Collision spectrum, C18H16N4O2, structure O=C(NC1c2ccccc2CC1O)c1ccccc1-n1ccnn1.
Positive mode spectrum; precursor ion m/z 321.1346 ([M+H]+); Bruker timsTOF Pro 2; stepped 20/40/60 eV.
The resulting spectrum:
77.0393	185	C6H5+
79.0548	213	C6H7+
89.0389	190	C7H5+
91.0547	128	C7H7+
103.0549	196	C8H7+
104.0263	54
105.0706	451	C8H9+
115.0548	179	C9H7+
116.0499	923	C8H6N+
118.0656	159	C8H8N+
119.0623	36
133.0655	784	C9H9O+
143.0610	60
144.0448	999	C9H6NO+
161.0715	625
172.0511	83	C9H6N3O+
189.0776	278	C9H9N4O+
Ion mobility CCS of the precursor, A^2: 245.4
